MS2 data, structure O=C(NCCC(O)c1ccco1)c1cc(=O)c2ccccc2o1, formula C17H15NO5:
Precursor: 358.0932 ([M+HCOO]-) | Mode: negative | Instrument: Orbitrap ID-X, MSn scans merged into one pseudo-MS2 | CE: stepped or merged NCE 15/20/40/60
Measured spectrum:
| m/z | rel. int. |
|---|---|
| 41.003 | 5 |
| 41.998 | 21 |
| 44.014 | 47 |
| 44.998 | 4 |
| 49.008 | 5 |
| 67.019 | 10 |
| 101.040 | 13 |
| 109.029 | 39 |
| 145.029 | 100 |
| 166.051 | 9 |
| 188.035 | 3 |
| 312.087 | 95 |
